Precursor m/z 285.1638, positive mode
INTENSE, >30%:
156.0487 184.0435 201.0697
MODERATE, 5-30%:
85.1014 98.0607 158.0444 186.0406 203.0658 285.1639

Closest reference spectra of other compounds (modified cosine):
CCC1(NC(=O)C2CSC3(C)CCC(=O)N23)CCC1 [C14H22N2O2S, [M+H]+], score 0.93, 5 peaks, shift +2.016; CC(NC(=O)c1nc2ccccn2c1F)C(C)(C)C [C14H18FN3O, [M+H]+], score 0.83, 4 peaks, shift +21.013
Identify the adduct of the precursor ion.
[M+H]+
Determine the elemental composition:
C14H24N2O2S
Sum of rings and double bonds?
4
Can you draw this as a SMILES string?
CCC(C)(CC)NC(=O)C1CSC2(C)CCC(=O)N12
Instrument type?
Bruker timsTOF Pro 2
Energy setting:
20 eV
Collision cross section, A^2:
165.6
